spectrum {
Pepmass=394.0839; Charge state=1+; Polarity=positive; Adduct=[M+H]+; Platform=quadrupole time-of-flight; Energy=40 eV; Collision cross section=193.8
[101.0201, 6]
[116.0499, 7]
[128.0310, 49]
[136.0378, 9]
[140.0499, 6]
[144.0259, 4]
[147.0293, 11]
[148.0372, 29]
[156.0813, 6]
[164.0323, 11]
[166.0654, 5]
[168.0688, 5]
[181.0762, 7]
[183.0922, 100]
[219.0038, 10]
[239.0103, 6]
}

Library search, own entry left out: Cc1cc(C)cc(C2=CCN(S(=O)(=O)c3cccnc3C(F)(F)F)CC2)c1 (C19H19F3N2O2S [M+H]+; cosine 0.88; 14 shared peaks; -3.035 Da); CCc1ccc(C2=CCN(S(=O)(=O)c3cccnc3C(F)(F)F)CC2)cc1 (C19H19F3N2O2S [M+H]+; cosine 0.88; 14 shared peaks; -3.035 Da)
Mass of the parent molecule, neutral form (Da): 393.0759
Best-fit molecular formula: C18H14F3N3O2S
2D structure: S(=O)(=O)(c1cccnc1C(F)(F)F)N1CC=C(c2ccc(C#N)cc2)CC1
